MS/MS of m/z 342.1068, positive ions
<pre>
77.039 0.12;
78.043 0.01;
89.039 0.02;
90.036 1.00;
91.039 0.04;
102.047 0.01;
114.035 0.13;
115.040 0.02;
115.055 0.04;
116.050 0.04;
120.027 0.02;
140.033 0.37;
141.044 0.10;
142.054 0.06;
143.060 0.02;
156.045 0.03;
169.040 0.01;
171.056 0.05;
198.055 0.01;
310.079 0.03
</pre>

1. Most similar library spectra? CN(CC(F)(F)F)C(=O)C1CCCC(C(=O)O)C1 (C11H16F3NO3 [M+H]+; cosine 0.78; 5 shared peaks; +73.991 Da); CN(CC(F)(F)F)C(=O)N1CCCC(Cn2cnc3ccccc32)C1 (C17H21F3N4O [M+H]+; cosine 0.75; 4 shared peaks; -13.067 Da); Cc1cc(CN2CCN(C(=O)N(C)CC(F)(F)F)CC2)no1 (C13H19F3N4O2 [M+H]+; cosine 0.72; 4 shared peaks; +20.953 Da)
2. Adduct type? [M+H]+
3. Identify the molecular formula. C15H14F3N3O3
4. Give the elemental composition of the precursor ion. C15H15F3N3O3+
5. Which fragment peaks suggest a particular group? 77.039 = phenyl
6. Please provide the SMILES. COC(=O)c1cc(C(=O)N(C)CC(F)(F)F)n(-c2ccccc2)n1
7. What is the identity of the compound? methyl 5-[methyl(2,2,2-trifluoroethyl)carbamoyl]-1-phenyl-1H-pyrazole-3-carboxylate
8. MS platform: Bruker timsTOF Pro 2
9. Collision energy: 60 eV
10. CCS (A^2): 171.9
